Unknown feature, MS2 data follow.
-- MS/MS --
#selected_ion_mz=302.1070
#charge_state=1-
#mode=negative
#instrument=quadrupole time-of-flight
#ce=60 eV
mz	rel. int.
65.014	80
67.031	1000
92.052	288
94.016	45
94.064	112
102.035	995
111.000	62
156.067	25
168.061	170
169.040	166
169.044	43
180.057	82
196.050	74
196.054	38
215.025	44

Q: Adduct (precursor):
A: [M-H]-
Q: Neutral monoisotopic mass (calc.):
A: 303.1138
Q: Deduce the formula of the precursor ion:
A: C16H17ClN3O-
Q: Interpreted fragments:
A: 180.057 C11H6N3-, 102.035 C7H4N-, 94.064 C6H8N-, 67.031 C3H3N2-, 65.014 C3HN2-
Q: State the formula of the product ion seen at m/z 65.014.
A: C3HN2-
Q: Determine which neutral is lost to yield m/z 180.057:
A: C5H11ClO
Q: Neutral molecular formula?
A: C16H18ClN3O
Q: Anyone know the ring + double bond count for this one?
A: 9
Q: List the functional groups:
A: amide, benzene ring, pyrazole, aryl chloride
Q: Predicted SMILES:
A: c1ccc(Cl)cc1C(NC(=O)c1cc[nH]n1)C1CCCC1
